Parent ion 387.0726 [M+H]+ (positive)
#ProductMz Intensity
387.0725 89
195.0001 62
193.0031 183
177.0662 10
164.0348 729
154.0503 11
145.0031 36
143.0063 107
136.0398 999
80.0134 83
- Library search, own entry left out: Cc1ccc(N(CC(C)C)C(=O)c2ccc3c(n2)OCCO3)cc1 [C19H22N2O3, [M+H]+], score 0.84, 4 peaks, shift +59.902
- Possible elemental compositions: C17H14ClF3N2O3 (+2.1 ppm), C11H19ClN4O7S (-2.5 ppm), C14H19N4O3PS2 (+4.4 ppm), C18H21ClFO2PS (-5.0 ppm), C22H14ClF3O (-8.3 ppm); 206 CHNOPSFCl formulas within 10 ppm
- Based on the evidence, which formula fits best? C17H14ClF3N2O3
- Deduced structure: CN(C(=O)c1ccc2c(n1)OCCO2)C(c1ccc(Cl)cc1)C(F)(F)F
- Exam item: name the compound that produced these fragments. N-[1-(4-chlorophenyl)-2,2,2-trifluoroethyl]-N-methyl-2H,3H-[1,4]dioxino[2,3-b]pyridine-6-carboxamide
- Instrument: Bruker timsTOF Pro 2
- Collision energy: 20/40/60 eV combined
- CCS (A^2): 184.9
